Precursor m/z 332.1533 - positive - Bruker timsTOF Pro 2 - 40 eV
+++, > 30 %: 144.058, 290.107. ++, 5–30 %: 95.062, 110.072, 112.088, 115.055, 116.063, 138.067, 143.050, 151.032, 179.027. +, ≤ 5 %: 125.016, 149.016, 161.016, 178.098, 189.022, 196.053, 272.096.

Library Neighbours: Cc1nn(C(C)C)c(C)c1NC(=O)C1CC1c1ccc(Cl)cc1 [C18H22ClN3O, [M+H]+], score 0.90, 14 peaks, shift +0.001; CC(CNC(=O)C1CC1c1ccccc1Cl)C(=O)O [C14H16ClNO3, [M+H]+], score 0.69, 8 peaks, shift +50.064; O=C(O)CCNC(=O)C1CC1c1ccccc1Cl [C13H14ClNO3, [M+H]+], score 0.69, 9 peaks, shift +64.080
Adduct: [M+H]+
Neutral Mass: 331.1451
Formula: C18H22ClN3O
Fragments: 290.107 C15H17ClN3O+; 179.027 C10H8ClO+; 95.062 C5H7N2+
Smiles: Cc1nn(C(C)C)c(C)c1NC(=O)C1CC1c1cccc(Cl)c1
